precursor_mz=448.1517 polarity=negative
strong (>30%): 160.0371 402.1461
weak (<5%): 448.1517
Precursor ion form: [M+HCOO]-
What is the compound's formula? C18H24F3N3O2S
Groups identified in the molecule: tertiary amine; urea; thioether; benzene ring; trifluoromethyl
Enter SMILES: O=C(NCC1(N2CCSCC2)CCOCC1)Nc1cccc(C(F)(F)F)c1
MS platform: Orbitrap ID-X
CE: NCE 15/20/60 merged
